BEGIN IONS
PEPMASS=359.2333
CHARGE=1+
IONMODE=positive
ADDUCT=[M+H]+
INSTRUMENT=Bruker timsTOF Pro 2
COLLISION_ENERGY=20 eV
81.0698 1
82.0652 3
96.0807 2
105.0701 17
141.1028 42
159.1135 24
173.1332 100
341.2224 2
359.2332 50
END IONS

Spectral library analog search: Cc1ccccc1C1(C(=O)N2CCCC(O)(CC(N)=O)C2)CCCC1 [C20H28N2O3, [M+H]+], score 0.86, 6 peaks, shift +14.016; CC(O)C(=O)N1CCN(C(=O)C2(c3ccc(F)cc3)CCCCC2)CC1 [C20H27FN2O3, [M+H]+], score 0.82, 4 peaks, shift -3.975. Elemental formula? C21H30N2O3. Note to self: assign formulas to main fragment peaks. 173.1332 C13H17+, 159.1135 C7H15N2O2+, 141.1028 C7H13N2O+. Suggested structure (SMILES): NC(=O)CC1(O)CCCN(C(=O)C2(c3ccccc3C)CCCCC2)C1.
